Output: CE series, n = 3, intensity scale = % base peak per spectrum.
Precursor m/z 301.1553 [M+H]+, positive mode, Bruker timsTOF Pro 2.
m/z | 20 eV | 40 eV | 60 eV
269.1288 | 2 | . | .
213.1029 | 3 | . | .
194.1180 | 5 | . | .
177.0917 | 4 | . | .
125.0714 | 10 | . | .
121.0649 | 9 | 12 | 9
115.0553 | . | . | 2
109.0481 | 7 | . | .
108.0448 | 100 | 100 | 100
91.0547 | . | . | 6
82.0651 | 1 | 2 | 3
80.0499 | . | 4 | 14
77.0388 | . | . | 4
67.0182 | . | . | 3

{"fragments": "108.0448 C6H6NO+; 80.0499 C5H6N+", "formula": "C17H20N2O3", "smiles": "Cc1[nH]ccc1C(=O)NC(c1ccccc1)C(C)C(=O)OC"}
